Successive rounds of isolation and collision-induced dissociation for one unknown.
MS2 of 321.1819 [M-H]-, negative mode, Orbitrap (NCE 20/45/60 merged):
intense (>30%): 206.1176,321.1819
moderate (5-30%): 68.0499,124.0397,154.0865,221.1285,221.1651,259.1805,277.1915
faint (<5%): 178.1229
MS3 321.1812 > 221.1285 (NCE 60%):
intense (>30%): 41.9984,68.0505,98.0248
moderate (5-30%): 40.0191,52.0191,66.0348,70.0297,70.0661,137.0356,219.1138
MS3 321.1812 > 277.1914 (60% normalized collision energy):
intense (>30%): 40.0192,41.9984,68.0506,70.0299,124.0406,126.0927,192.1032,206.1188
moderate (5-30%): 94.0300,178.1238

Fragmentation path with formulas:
C17H25N2O4- -(C5H8O2)-> C12H17N2O2-
C17H25N2O4- -(CO2)-> C16H25N2O2-
Composition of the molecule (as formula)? C17H26N2O4. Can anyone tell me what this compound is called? Perindoprilat Lactam A. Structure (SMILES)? CCCC(C(=O)O)N1C(=O)C2CC3CCCCC3N2C(=O)C1C.
